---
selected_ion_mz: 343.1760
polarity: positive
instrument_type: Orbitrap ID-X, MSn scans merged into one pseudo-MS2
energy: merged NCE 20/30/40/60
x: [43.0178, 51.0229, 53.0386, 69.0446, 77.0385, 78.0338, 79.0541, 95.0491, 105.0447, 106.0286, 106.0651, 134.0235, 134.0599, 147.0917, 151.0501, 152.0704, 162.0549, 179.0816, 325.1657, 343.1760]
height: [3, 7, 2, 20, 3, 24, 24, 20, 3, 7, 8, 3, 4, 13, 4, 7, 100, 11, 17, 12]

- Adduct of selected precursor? [M+H]+
- Give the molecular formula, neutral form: C18H22N4O3
- Write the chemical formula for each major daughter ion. 325.1657 C18H21N4O2+; 179.0816 C9H11N2O2+; 162.0549 C9H8NO2+; 147.0917 C9H11N2+; 95.0491 C6H7O+; 79.0541 C6H7+; 78.0338 C5H4N+; 69.0446 C3H5N2+
- Substructures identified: amide; alcohol; pyridine; pyrazole
- Propose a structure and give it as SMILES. O=C(NC1CC(Cn2cccn2)CC1O)c1cnc2c(c1)CCCO2
